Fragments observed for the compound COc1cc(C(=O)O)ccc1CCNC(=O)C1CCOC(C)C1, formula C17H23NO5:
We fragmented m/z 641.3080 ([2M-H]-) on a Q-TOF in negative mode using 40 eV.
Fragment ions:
320.151  100 "C17H22NO5-"
276.160  11 "C16H22NO3-"
